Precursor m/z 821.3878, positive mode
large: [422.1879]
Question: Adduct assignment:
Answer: [2M+Na]+
Question: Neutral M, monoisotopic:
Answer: 399.1980
Question: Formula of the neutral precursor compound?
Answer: C22H29N3O2S
Question: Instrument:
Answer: Bruker timsTOF Pro 2
Question: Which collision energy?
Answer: 20 eV
Question: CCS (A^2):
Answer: 289.4
